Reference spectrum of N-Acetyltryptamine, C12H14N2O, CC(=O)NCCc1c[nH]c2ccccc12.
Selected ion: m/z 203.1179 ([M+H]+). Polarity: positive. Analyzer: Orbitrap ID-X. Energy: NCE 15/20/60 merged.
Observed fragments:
91.0541[0.05] / 115.0543[0.10] "C9H7+" / 117.0576[0.04] "C8H7N+" / 117.0699[0.15] / 143.0732[0.16] "C10H9N+"
144.0809[1.00] "C10H10N+" / 145.0650[0.03] / 155.0606[0.05] / 186.0917[0.04] "C12H12NO+" / 203.1183[0.06] "C12H15N2O+"
